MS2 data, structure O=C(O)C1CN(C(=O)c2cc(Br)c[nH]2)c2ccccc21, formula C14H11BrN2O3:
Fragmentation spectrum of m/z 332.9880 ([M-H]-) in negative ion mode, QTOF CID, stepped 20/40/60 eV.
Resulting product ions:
TALL: [288.9985 [C13H10BrN2O-]]
MEDIUM: [143.9455 [C4H3BrN-] 116.0511 [C8H6N-] 78.9200 [Br-] 118.0666 [C8H8N-]]
CCS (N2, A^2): 164.4
